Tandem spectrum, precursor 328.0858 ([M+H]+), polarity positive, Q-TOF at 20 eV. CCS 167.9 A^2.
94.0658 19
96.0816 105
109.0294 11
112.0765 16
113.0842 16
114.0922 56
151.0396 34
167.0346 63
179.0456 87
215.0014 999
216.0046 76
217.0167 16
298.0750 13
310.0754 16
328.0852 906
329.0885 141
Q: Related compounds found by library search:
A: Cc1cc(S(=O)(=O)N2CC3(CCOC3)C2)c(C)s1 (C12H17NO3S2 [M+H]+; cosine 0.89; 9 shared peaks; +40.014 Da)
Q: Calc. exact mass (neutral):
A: 327.0777
Q: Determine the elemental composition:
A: C14H17NO6S
Q: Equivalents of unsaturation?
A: 7
Q: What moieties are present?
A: carboxylic acid, sulfonamide, benzene ring
Q: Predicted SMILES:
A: C(=O)(O)COc1ccc(S(=O)(=O)N2CCC23CCOC3)cc1
